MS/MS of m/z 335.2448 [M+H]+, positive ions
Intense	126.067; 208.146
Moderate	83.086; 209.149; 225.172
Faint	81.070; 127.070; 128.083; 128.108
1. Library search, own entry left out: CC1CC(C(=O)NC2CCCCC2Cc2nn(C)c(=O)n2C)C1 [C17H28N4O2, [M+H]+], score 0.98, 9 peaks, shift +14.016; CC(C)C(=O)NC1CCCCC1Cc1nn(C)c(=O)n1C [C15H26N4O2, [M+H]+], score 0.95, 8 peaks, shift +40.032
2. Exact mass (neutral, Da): 334.2369
3. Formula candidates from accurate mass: C18H30N4O2 (+1.9 ppm), C18H38OS2 (+3.3 ppm), C15H34N4O2S (-8.1 ppm), C13H28F2N8 (-8.9 ppm), C16H29F3N4 (+9.3 ppm); 13 CHNOPSFCl formulas within 10 ppm
4. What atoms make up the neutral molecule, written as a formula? C18H30N4O2
5. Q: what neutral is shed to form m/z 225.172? C7H10O
6. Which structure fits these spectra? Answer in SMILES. Cn1nc(CC2CCCCC2NC(=O)C2CC(C)(C)C2)n(C)c1=O
7. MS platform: Bruker timsTOF Pro 2
8. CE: 40 eV
9. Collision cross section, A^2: 188.9
